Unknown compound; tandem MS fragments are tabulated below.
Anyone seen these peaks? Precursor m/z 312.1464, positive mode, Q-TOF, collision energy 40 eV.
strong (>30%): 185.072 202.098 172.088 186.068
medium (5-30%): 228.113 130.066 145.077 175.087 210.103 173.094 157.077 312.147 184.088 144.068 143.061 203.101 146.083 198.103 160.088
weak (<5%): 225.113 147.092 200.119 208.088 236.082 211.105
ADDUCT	[M+H]+
FORMULA	C16H17N5O2
SMILES	Cc1nnc(C2CC(O)CN2c2ncnc3c(C)cccc23)o1
